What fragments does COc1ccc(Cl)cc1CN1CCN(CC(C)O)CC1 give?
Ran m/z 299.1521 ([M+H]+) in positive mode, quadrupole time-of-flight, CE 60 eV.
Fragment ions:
S (> 30 %): 89.040, 125.016
M (5–30 %): 91.055, 99.000
W (≤ 5 %): 155.026
CCS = 171.5
